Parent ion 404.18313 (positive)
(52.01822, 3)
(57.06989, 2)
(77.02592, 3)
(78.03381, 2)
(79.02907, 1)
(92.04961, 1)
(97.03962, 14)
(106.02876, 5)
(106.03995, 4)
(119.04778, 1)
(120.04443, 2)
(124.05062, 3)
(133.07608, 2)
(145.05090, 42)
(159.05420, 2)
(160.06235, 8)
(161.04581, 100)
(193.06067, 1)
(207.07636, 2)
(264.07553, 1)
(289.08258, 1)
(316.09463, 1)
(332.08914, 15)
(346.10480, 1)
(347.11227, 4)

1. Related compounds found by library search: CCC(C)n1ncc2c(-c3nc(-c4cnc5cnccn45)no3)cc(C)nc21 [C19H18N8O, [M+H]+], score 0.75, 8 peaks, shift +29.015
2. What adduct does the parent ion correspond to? [M+H]+
3. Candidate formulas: C21H21N7O2 (+0.4 ppm), C17H30Cl2F3N3 (-2.6 ppm), C18H27F2N3O3S (+4.3 ppm); 51 CHNOPSFCl formulas within 5 ppm
4. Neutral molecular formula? C21H21N7O2
5. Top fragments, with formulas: 347.11227 C17H13N7O2+, 332.08914 C16H10N7O2+, 160.06235 C7H6N5+
6. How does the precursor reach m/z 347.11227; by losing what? C4H9
7. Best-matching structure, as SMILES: CCc1cc(-c2nc(-c3cnc4cnccn34)no2)c2c(CC(C)(C)C)noc2n1
8. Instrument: Orbitrap ID-X
9. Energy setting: NCE 60%
